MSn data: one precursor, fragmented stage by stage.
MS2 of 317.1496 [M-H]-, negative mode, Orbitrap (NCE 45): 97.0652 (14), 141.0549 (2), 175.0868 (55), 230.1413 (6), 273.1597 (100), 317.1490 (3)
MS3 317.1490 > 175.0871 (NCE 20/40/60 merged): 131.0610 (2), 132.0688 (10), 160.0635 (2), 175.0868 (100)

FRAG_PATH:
C17H21N2O4- -(C7H10O3)-> C10H11N2O-
{"formula": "C17H22N2O4", "class": "Organoheterocyclic compounds > Indoles and derivatives", "smiles": "CC(=O)N1CCc2cc(NC(=O)CC(C)(C)CC(=O)O)ccc21"}
